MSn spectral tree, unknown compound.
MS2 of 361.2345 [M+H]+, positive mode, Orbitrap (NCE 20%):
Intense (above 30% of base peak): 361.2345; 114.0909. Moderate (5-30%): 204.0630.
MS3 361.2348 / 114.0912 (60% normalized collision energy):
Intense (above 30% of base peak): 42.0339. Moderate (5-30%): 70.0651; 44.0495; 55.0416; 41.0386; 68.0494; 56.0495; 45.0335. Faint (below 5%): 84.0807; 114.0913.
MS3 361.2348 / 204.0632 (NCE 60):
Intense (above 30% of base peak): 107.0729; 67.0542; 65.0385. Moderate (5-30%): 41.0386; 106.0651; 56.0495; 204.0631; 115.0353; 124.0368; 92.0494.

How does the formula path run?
C18H29N6O2+, minus C12H17N5O gives C6H12NO+
1. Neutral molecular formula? C18H28N6O2
2. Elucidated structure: CC(C)(C)c1nn(C)cc1C(=O)Nc1cnn(CCN2CCOCC2)c1
3. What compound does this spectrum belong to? 3-tert-butyl-1-methyl-N-{1-[2-(morpholin-4-yl)ethyl]-1H-pyrazol-4-yl}-1H-pyrazole-4-carboxamide
